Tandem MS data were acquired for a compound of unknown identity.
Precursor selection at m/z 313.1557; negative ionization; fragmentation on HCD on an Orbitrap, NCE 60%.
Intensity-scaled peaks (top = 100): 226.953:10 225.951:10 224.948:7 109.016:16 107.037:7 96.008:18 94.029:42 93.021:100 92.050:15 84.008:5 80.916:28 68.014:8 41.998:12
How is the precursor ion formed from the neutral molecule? [M-H]-. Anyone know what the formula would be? C18H22N2O3. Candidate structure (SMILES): COCCOc1cc(C(=O)Nc2ccccc2C(C)C)ccn1.
